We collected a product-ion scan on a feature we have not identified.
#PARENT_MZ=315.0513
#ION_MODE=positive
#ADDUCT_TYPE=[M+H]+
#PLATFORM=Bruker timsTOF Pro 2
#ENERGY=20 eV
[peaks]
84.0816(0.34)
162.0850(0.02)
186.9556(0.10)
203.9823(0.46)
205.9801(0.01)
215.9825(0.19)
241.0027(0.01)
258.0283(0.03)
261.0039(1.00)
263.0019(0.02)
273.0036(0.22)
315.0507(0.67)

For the [M+H]+ case the neutral comes to 315.0513 - 1.0073 = 314.0440 Da.
The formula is C13H16BrFN2O (+3.2 ppm, RDBE 6).
So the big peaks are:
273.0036 C10H11BrFN2O+, loss of C3H6
261.0039 C9H11BrFN2O+, loss of C4H6
215.9825 C8H8BrFN+, loss of C5H9NO
203.9823 C7H8BrFN+, loss of C6H9NO
84.0816 C5H10N+, loss of C8H7BrFNO
These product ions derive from O=C(CNCC1CC1)NCc1cc(F)cc(Br)c1, molecular formula C13H16BrFN2O.
